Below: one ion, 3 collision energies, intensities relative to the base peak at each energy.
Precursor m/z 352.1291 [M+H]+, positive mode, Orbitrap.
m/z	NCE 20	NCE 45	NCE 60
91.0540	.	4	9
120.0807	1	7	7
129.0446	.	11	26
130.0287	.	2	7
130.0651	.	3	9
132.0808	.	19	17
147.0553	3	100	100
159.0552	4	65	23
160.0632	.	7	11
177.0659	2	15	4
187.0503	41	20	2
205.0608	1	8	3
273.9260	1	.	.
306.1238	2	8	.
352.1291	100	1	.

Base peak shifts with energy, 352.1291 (C19H18N3O4+) first, then 147.0553 (C8H7N2O+) at the top of the ramp.
Determine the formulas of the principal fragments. 187.0503 C10H7N2O2+; 160.0632 C9H8N2O+; 159.0552 C9H7N2O+; 147.0553 C8H7N2O+; 132.0808 C9H10N+; 129.0446 C8H5N2+
Formula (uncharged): C19H17N3O4
State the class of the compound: Amino acids, peptides, and analogues
Structure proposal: O=C(Cn1cnc2ccccc2c1=O)NC(Cc1ccccc1)C(=O)O
